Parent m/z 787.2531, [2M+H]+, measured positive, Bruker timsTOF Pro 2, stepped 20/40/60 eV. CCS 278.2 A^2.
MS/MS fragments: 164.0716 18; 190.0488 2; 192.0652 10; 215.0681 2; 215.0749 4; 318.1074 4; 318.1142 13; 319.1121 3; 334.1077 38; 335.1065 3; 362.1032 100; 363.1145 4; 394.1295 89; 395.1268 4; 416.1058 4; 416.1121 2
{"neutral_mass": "393.1212", "fragments": "394.1295 C22H20NO6+; 362.1032 C21H16NO5+; 334.1077 C20H16NO4+; 318.1142 C20H16NO3+; 192.0652 C10H10NO3+; 164.0716 C9H10NO2+", "formula": "C22H19NO6", "groups": "ester, amide, methoxy, benzene ring", "name": "methyl 1-{[(2,3-dihydro-1,4-benzodioxin-6-yl)carbamoyl]methoxy}naphthalene-2-carboxylate", "smiles": "COC(=O)c1ccc2ccccc2c1OCC(=O)Nc1ccc2c(c1)OCCO2"}
